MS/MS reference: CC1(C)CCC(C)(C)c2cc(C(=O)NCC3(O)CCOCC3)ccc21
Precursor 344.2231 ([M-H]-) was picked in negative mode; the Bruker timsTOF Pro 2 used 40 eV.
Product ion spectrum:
-----
244.171   1.00
286.182   0.86
344.224   0.82
230.156   0.80
187.149   0.56
296.202   0.53
298.181   0.36
326.211   0.21
-----
Collision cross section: 197.4
